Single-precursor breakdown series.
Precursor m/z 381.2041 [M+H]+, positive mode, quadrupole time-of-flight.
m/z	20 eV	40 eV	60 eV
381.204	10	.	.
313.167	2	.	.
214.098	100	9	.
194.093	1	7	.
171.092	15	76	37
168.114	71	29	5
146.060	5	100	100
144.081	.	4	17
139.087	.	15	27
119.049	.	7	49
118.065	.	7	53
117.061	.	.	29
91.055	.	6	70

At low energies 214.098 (C12H12N3O+) dominates the spectrum; 146.060 (C9H8NO+) does so at high energies.
formula: C20H24N6O2
smiles: n1c(C)noc1C1CCCN(C(=O)NCc2ccccc2Cn2cccn2)C1
